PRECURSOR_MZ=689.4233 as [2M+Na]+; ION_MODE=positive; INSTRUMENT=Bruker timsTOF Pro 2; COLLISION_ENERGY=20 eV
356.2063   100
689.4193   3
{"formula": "C17H27N5O2", "rdbe": "7"}
